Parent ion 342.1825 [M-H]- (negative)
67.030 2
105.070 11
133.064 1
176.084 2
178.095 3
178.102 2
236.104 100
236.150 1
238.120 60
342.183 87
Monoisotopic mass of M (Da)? 343.1896
Formulas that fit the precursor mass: C19H25N3O3 (+0.5 ppm), C9H26FN9O2S (-4.8 ppm), C15H21N9O (+8.4 ppm), C11H26FN5O6 (+8.9 ppm), C16H29N3O3S (-9.3 ppm); 38 CHNOPSFCl formulas within 10 ppm
Give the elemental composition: C19H25N3O3
Elemental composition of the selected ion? C19H24N3O3-
Fragment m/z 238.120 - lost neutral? C8H8
RDBE: 9
Annotation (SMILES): Cc1ccccc1COCC(=O)NC1CC(Cn2cccn2)CC1O
MS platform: Bruker timsTOF Pro 2
Which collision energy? 20 eV
CCS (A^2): 190.3
